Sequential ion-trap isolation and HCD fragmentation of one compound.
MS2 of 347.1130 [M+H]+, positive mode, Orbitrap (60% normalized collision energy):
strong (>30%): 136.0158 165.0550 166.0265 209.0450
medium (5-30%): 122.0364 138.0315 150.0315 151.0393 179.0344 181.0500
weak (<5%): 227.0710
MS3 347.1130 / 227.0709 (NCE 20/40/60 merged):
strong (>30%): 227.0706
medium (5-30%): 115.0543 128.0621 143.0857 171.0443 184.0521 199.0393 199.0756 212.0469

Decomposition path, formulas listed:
C18H19O7+, minus C4H8O4 gives C14H11O3+
{"formula": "C18H18O7", "smiles": "O(C)C(=O)c1cc(O)cc(OC)c1C(=O)c1c(O)cc(C)cc1OC", "name": "Monomethylsulochrin"}
